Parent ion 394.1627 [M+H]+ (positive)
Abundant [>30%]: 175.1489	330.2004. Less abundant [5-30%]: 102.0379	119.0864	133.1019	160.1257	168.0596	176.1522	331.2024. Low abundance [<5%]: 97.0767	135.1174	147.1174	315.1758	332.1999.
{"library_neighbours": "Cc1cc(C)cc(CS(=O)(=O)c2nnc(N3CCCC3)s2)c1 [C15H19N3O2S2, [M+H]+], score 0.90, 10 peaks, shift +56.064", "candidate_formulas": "C12H25ClN9O2P (-0.8 ppm), C19H27N3O2S2 (+2.4 ppm), C11H29ClN5O6P (+2.6 ppm); 112 CHNOPSFCl formulas within 10 ppm", "formula": "C19H27N3O2S2", "rdbe": "8", "smiles": "Cc1cc(C(C)(C)C)cc(C)c1CS(=O)(=O)c1nnc(N2CCCC2)s1", "instrument": "Bruker timsTOF Pro 2", "collision_energy": "40 eV", "ccs": "192.0"}
